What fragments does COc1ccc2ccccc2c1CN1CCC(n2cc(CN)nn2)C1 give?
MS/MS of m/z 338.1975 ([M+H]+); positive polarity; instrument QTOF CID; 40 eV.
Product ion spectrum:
{115.0550, 7} / {128.0628, 3} / {141.0711, 100} / {143.0863, 9} / {171.0814, 98}
